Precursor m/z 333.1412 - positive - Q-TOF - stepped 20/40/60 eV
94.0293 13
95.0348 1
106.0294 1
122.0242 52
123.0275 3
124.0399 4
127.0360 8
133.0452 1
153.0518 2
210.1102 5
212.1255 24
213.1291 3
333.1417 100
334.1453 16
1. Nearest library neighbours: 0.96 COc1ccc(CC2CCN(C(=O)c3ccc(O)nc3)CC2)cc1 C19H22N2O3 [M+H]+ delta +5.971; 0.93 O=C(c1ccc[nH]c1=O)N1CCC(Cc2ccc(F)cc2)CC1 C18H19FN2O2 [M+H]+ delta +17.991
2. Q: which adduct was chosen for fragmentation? [M+H]+
3. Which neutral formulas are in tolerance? C18H18F2N2O2 (+0.9 ppm), C17H23ClF2O2 (-4.6 ppm), C11H21N6O4P (-6.8 ppm), C12H21ClN6O3 (-7.4 ppm), C16H17F5N2 (+8.2 ppm); 62 CHNOPSFCl formulas within 10 ppm
4. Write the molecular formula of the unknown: C18H18F2N2O2
5. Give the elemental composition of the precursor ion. C18H19F2N2O2+
6. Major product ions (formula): 212.1255 C12H16F2N+; 210.1102 C12H14F2N+; 127.0360 C7H5F2+; 124.0399 C6H6NO2+; 122.0242 C6H4NO2+; 94.0293 C5H4NO+
7. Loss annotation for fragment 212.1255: C6H3NO2
8. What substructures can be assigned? amide; benzene ring; pyridine; piperidine; aryl fluoride
9. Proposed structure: O=C(c1ccc(O)nc1)N1CCC(Cc2cccc(F)c2F)CC1
